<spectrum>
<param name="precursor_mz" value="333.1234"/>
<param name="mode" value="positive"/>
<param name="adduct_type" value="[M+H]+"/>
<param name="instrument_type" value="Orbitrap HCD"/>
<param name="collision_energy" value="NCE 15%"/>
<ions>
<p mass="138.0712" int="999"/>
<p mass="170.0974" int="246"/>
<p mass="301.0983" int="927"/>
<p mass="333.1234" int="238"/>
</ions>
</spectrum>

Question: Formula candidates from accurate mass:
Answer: C12H18ClFN6O2 (-0.8 ppm), C17H17FN2O4 (-3.3 ppm), C17H23ClF2S (-4.8 ppm); 37 CHNOPSFCl formulas within 5 ppm
Question: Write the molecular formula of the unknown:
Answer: C17H17FN2O4
Question: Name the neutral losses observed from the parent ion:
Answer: CH4O (methanol) to 301.0983
Question: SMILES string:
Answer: COC(CNC(=O)Nc1ccc2c(c1)OCO2)c1cccc(F)c1
